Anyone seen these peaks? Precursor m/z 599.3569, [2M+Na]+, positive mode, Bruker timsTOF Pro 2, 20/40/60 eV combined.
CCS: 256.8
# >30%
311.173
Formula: C17H24N2O2
Fragments: 311.173 C17H24N2NaO2+
